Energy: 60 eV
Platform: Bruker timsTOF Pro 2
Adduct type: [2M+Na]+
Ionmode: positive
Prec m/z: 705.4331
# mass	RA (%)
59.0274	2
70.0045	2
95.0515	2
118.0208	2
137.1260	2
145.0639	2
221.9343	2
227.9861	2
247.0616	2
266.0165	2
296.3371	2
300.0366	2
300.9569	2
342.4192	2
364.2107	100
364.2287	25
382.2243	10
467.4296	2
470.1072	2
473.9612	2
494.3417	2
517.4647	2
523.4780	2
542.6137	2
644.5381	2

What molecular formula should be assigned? C19H27N5O. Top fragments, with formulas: 364.2107 C19H27N5NaO+. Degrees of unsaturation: 9. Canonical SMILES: CCC(C)(C)C1CCC(NC(=O)c2ccnc(-n3cncn3)c2)CC1.
